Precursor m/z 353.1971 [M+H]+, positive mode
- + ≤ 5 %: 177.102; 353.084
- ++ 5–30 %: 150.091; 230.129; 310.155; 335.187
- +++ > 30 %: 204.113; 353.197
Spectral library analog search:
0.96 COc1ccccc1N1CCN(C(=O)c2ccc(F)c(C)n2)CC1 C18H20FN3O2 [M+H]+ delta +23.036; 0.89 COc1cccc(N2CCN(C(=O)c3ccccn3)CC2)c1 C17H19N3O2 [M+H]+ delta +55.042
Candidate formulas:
C20H24N4O2 (-0.3 ppm), C15H27F3N4S (-2.9 ppm), C15H24F4N4O (+3.4 ppm), C17H25FN4O3 (-3.5 ppm), C13H21FN10O (+4.1 ppm); 20 CHNOPSFCl formulas within 5 ppm
Assigned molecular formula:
C20H24N4O2
Annotate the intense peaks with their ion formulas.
335.187 C20H23N4O+, 310.155 C18H20N3O2+, 230.129 C13H16N3O+, 204.113 C11H14N3O+, 150.091 C9H12NO+
Observed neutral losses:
H2O (water) to 335.187
Write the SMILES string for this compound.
COc1ccccc1N1CCN(C(=O)c2cc(C)nc(C3CC3)n2)CC1
Instrument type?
Orbitrap ID-X
CE:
NCE 20
